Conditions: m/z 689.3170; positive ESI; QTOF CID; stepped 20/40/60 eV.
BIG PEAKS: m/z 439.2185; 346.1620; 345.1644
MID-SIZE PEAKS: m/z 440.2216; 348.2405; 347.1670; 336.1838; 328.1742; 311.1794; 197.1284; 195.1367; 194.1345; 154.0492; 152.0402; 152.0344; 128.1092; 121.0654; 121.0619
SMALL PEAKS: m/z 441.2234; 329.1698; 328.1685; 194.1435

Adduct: [2M+H]+
Formula: C19H21FN2O3
Groups: amide, methoxy, benzene ring, pyridine, aryl fluoride
Smiles: COc1cc(=O)[nH]cc1C(=O)NC1(C(C)(C)c2ccc(F)cc2)CC1
